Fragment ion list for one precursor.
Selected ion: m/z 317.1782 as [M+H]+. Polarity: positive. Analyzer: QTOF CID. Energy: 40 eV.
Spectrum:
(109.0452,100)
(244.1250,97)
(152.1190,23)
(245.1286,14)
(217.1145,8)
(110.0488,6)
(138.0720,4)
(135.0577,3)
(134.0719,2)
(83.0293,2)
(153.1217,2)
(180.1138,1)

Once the [M+H]+ adduct is accounted for, M = 317.1782 - 1.0073 = 316.1709 Da.
formula_candidates=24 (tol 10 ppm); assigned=C17H21FN4O; error=+3.1 ppm; rdbe=9
Consistent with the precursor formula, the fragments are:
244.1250 C14H15FN3+, loss of C3H7NO
217.1145 C13H14FN2+, loss of C4H8N2O
138.0720 C8H9FN+, loss of C9H13N3O
135.0577 C7H7N2O+, loss of C10H15FN2
109.0452 C7H6F+, loss of C10H16N4O; fluorobenzyl
All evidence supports C17H21FN4O with the connectivity CN(C)C(=O)C1c2cnn(C)c2CCN1Cc1cccc(F)c1.
